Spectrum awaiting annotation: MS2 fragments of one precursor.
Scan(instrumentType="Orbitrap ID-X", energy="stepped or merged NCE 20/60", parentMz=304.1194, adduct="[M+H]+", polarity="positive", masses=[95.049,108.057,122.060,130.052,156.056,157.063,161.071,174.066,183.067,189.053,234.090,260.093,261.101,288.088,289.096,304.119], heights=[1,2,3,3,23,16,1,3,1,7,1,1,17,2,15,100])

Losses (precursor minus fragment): CH3 (a methyl radical) to 289.096. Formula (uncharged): C17H13N5O. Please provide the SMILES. n1c(-c2ccc(OC)cc2)nc2nccc(-c3ccncc3)n12.
